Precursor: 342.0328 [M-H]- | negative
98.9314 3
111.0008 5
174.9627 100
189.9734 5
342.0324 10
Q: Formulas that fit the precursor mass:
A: C13H14ClN3O4S (+2.1 ppm), C16H13ClF3NS (-2.5 ppm), C11H10F5N3O2S (-3.8 ppm), C13H7FN7O2P (+5.2 ppm); 116 CHNOPSFCl formulas within 10 ppm
Q: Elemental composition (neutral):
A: C13H14ClN3O4S
Q: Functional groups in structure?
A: carboxylic acid, sulfonamide, benzene ring, pyrazole, aryl chloride
Q: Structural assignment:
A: Cc1c(C(NS(=O)(=O)c2ccccc2Cl)C(=O)O)cnn1C
Q: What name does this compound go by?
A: 2-(2-chlorobenzenesulfonamido)-2-(1,5-dimethyl-1H-pyrazol-4-yl)acetic acid
Q: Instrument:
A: Bruker timsTOF Pro 2
Q: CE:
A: 20 eV
Q: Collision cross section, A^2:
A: 169.8
